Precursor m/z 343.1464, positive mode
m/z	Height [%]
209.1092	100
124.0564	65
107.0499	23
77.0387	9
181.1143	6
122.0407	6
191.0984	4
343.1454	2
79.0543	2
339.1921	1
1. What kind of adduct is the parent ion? [M+H]+
2. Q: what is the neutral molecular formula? C19H19FN2O3
3. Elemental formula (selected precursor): C19H20FN2O3+
4. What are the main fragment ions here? 209.1092 C11H14FN2O+; 191.0984 C11H12FN2+; 181.1143 C10H14FN2+; 124.0564 C7H7FN+; 122.0407 C7H5FN+; 77.0387 C6H5+
5. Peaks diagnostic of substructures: 77.0387 = phenyl
6. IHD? 11
7. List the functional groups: amide; lactam; phenol; benzene ring; aryl fluoride
8. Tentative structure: CN(C(=O)Cc1cccc(O)c1)C1CCN(c2ccccc2F)C1=O
9. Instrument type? Bruker timsTOF Pro 2
10. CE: stepped 20/40/60 eV
11. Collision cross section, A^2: 180.2
